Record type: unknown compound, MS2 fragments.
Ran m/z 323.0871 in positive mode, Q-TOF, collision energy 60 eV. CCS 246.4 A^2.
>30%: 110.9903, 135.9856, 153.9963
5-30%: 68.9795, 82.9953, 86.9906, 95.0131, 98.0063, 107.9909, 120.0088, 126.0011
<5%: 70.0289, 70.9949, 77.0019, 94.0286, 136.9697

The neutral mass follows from [M+H]+ as 323.0871 - 1.0073 = 322.0798 Da.
formula_candidates=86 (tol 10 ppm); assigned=C15H15FN2O3S; error=+3.4 ppm; rdbe=9
Observed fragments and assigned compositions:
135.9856 C6H2NOS+, loss of C9H14FNO2
126.0011 C5H4NOS+, loss of C10H12FNO2
110.9903 C5H3OS+, loss of C10H13FN2O2
98.0063 C4H4NS+, loss of C11H12FNO3
82.9953 C4H3S+, loss of C11H13FN2O3
Here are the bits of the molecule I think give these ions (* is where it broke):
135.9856 *CNC(=O)c1cc(*)cs1
126.0011 *c1cc(C(N)=O)cs1
82.9953 *c1csc(*)c1
The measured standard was N2-[2-(4-fluorophenoxy)propyl]thiophene-2,4-dicarboxamide (C15H15FN2O3S), SMILES CC(CNC(=O)c1cc(C(N)=O)cs1)Oc1ccc(F)cc1.
